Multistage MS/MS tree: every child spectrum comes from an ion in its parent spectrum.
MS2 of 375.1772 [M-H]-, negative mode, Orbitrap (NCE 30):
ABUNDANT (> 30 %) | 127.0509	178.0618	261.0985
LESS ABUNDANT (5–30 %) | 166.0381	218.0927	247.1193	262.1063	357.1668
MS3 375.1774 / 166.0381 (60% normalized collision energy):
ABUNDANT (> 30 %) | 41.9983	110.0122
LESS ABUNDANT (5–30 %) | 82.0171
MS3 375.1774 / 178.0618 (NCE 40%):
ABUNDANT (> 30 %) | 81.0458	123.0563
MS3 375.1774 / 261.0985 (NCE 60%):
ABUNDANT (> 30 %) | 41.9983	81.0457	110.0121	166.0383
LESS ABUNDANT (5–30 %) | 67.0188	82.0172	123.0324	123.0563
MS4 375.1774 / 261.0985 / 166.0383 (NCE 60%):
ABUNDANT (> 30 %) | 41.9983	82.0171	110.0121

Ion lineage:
C17H23N6O4-, minus C9H15N3O2 gives C8H8N3O2-
C17H23N6O4-, minus C5H10N2O gives C12H13N4O3-, minus C5H7N2 gives C7H6N2O3-
State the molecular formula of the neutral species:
C17H24N6O4
Suggested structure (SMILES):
Cn1cncc1CC(NC(=O)C1CCC(=O)N1)C(=O)N1CCCC1C(N)=O
